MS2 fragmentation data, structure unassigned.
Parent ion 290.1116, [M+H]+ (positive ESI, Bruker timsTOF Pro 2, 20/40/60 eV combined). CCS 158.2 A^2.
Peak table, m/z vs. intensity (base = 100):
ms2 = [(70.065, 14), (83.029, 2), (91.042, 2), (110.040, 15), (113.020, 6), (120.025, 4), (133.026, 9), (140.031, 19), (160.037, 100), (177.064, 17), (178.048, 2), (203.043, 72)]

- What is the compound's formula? C12H14F3N3O2
- SMILES: O=C(NCc1cccc(C(F)(F)F)n1)NC1CC1CO
